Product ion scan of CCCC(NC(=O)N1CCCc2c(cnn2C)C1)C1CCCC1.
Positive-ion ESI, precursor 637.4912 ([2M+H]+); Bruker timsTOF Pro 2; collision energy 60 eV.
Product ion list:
30-100%: 109.0769 [C6H9N2+], 152.1189 [C8H14N3+], 319.2504 [C18H31N4O+]
5-30%: 178.0995
0-5%: 123.0925 [C7H11N2+], 173.1352, 195.1270
